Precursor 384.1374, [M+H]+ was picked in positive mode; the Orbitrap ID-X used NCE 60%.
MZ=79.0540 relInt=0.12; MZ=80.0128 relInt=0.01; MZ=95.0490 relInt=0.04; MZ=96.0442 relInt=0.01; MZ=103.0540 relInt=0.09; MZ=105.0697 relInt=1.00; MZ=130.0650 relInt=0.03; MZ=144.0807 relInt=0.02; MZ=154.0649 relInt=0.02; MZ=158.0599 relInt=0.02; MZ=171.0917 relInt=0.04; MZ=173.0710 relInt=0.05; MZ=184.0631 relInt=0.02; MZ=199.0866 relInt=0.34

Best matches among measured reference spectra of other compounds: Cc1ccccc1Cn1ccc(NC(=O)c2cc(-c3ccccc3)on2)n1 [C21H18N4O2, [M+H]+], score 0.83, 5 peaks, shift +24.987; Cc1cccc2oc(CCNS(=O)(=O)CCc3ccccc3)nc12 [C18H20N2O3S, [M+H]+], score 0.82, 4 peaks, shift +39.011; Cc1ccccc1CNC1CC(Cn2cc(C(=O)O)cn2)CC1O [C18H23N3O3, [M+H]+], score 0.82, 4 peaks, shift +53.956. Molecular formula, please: C20H21N3O3S. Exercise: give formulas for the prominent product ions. 199.0866 C12H11N2O+; 173.0710 C10H9N2O+; 171.0917 C11H11N2+; 105.0697 C8H9+; 103.0540 C8H7+; 79.0540 C6H7+. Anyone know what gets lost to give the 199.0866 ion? C8H11NO2S. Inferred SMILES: O=c1ccc(-c2ccccc2)nn1CCNS(=O)(=O)CCc1ccccc1.
